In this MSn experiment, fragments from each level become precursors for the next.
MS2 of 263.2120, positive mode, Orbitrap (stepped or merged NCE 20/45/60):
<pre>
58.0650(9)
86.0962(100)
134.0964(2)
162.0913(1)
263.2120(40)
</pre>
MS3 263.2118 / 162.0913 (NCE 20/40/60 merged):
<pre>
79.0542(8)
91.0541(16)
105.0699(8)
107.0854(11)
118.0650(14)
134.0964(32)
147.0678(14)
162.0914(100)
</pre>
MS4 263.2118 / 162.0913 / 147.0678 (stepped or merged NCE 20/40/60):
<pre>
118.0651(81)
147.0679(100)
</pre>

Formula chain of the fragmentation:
C16H27N2O+, minus C6H15N gives C10H12NO+, minus CH3 gives C9H9NO+
1. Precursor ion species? [M]+
2. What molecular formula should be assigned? C16H27N2O+
3. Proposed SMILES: CC[N+](CC)(CC)CC(=O)Nc1c(C)cccc1C
